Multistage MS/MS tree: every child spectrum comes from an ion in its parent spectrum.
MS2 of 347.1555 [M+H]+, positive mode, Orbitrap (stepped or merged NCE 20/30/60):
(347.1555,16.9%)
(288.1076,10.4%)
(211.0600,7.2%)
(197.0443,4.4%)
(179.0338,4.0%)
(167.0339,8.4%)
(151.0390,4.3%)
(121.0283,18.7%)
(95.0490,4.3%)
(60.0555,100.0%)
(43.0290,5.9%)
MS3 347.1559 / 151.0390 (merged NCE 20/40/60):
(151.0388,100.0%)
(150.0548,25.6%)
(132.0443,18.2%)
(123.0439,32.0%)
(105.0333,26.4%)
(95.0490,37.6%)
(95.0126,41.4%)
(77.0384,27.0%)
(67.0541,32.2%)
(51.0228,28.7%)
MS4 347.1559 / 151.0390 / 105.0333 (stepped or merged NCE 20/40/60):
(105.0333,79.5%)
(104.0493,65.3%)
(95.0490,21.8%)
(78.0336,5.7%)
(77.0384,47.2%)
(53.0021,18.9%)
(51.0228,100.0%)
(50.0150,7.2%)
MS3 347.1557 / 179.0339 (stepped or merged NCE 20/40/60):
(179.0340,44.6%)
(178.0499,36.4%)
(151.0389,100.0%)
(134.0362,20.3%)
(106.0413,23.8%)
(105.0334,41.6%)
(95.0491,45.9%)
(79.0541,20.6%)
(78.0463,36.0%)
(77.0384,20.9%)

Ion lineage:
C13H23N4O7+, minus C5H16N4O4 gives C8H7O3+, minus CH2O2 gives C7H5O+
C13H23N4O7+, minus C4H16N4O3 gives C9H7O4+
- Give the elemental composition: C13H22N4O7
- Chemical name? Laninamivir
- Structure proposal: COC(C(O)CO)C1OC(C(=O)O)=CC(N=C(N)N)C1NC(C)=O
